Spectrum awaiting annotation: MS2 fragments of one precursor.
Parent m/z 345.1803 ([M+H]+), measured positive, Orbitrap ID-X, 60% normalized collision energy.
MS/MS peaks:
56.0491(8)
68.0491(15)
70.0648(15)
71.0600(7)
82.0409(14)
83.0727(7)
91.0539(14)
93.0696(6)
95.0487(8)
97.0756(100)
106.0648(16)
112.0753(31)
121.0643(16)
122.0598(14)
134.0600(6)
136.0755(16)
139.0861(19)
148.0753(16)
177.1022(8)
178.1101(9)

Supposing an [M+H]+ ion, M works out to 345.1803 - 1.0073 = 344.1730 Da.
Formula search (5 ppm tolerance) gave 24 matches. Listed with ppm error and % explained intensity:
C14H25ClN6O2 +0.8 ppm, 100%
C13H25N6O3P +1.3 ppm, 100%
C19H24N2O4 -1.7 ppm, 100%
C12H21FN8O3 +2.8 ppm, 100%
Parsimony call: C19H24N2O4 (-1.7 ppm, RDBE 9) beats C14H25ClN6O2, which covers the fragments equally but needs more heteroatom kinds.
Fragments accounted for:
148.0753 C9H10NO+, loss of C10H15NO3
139.0861 C7H11N2O+, loss of C12H14O3
136.0755 C8H10NO+, loss of C11H15NO3
121.0643 C8H9O+, loss of C11H16N2O3
112.0753 C6H10NO+, loss of C13H15NO3
106.0648 C7H8N+, loss of C12H17NO4
97.0756 C5H9N2+, loss of C14H16O4
Substructures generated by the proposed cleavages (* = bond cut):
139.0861 *CC(=O)N1CCN(C*)CC1
121.0643 *COc1ccccc1C
97.0756 *CN1CCN(*)CC1
Structure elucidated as Cc1ccccc1OCC(=O)N1CCN(CC(O)c2ccco2)CC1; its formula is C19H24N2O4.
Mirror-image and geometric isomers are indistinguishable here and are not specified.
